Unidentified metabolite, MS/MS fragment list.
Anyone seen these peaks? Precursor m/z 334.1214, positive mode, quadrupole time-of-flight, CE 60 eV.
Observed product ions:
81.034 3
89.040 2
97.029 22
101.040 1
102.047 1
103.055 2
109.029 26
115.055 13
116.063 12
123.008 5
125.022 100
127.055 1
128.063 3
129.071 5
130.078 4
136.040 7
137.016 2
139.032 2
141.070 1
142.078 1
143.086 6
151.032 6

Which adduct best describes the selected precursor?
[M+H]+
Best-fit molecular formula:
C18H20ClNO3
SMILES:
CC1(C)C(c2ccc(Cl)cc2)CCN1Cc1ccoc1C(=O)O
